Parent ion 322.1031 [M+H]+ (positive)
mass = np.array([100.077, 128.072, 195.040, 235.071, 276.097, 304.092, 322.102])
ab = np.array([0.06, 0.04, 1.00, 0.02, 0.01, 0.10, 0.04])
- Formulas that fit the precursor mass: C10H19F3NO5P (+1.6 ppm), C15H16FN3O2S (+3.4 ppm), C7H12F5N7O2 (-4.5 ppm), C14H24ClNOS2 (-9.2 ppm); 63 CHNOPSFCl formulas within 10 ppm
- Which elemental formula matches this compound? C15H16FN3O2S
- Assign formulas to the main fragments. 304.092 C15H15FN3OS+, 195.040 C9H8FN2S+, 100.077 C5H10NO+
- Annotated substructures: amide, benzene ring, thiazole, aryl fluoride
- Elucidated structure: CC(=O)NC(C)(C)C(=O)Nc1nc(-c2ccc(F)cc2)cs1
- Instrument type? Bruker timsTOF Pro 2
- Collision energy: 20 eV
- CCS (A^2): 176.2
